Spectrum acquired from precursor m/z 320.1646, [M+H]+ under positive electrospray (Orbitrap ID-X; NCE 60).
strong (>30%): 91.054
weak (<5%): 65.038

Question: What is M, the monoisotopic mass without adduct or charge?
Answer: 319.1572
Question: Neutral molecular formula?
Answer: C21H21NO2
Question: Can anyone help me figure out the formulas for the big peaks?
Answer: 91.054 C7H7+
Question: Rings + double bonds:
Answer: 12
Question: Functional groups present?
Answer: ketone, methoxy, tertiary amine, benzene ring, pyrrolidine
Question: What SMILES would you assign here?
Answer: COc1cccc(C2CC3C(=O)C=CC2N3Cc2ccccc2)c1
